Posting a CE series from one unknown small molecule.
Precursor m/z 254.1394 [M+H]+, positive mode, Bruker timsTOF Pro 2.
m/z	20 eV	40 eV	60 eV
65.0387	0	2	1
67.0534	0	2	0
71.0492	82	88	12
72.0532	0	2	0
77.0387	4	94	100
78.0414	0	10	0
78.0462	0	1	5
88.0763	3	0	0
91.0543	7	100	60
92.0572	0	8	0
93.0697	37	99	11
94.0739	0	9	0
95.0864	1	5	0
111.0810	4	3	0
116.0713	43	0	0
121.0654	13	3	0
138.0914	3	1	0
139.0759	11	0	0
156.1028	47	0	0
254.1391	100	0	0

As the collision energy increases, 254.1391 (C13H20NO4+) gives way to 77.0387 (C6H5+) as the dominant ion.
Q: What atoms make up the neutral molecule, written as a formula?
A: C13H19NO4
Q: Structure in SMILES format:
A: O=C(O)C1CC2CC(NC(=O)C3CCCO3)C2C1
